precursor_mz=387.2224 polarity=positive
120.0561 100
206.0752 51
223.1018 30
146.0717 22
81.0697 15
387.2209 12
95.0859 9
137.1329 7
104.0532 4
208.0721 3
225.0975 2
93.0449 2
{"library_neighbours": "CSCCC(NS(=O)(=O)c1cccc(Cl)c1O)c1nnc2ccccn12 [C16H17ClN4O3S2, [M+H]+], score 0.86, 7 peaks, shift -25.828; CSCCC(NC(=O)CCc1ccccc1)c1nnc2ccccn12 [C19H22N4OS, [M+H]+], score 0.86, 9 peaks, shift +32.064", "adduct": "[M+H]+", "neutral_mass": "386.2140", "formula": "C21H30N4OS", "precursor_ion": "C21H31N4OS+", "fragments": "223.1018 C10H15N4S+, 206.0752 C10H12N3S+, 146.0717 C8H8N3+, 120.0561 C6H6N3+, 81.0697 C6H9+", "rdbe": "9", "smiles": "S(C)CCC(NC(=O)C1CCC2CCCCC2C1)c1nnc2ccccn12", "instrument": "Bruker timsTOF Pro 2", "collision_energy": "40 eV", "ccs": "202.7"}
